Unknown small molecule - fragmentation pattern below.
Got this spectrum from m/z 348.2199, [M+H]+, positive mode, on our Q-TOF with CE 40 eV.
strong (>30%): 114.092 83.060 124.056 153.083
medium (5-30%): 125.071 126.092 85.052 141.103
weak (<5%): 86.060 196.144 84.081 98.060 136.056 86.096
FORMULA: C18H26FN5O
SMILES: CCN1CCOC(CNC(C)c2cncc(F)c2)C1c1cncn1C
